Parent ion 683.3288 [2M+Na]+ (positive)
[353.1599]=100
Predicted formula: C17H22N4O3. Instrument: Bruker timsTOF Pro 2. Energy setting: 20 eV. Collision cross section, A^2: 257.1.
